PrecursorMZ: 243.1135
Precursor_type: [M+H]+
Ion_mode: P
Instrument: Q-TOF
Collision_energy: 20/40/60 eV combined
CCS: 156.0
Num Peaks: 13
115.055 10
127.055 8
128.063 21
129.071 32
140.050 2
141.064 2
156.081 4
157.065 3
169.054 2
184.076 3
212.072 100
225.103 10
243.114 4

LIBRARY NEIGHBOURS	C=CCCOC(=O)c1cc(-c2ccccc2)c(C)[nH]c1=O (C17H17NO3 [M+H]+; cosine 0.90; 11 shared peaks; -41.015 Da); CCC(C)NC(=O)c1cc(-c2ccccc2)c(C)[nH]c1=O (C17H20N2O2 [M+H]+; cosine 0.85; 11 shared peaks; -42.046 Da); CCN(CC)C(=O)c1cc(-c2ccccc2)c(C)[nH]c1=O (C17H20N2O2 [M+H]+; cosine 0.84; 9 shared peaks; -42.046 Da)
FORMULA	C14H14N2O2
FRAGMENTS	225.103 C14H13N2O+; 212.072 C13H10NO2+; 156.081 C11H10N+
GROUPS	amide, benzene ring, pyridine
SMILES	CNC(=O)c1cc(-c2ccccc2)c(C)[nH]c1=O
